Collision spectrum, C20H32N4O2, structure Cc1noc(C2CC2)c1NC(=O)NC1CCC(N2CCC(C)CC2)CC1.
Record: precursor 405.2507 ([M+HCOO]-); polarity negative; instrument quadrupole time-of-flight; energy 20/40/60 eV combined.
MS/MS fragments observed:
intense (> 30 %): 359.2456 [C20H31N4O2-]	318.2181 [C18H28N3O2-]. moderate (5–30 %): 405.2504	96.0449 [C5H6NO-]. faint (≤ 5 %): 303.1955	137.0718 [C7H9N2O-].
